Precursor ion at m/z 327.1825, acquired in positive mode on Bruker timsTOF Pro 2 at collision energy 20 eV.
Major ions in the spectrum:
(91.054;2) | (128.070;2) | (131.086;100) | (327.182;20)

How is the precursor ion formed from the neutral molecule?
[M+H]+
Based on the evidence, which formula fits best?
C18H22N4O2
Molecular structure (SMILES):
C1CC1c1ccc(CNC2CC(C(=O)O)CC2n2ccnn2)cc1
